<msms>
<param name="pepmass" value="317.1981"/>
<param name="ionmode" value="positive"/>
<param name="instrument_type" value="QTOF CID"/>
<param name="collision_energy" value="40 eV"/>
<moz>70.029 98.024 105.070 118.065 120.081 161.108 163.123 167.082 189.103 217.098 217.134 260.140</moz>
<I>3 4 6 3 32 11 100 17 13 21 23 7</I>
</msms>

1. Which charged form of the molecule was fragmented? [M+H]+
2. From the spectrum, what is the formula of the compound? C17H24N4O2
3. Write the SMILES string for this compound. O=C(NCCC(=O)N1CCN(c2ccccc2)CC1)NC1CC1
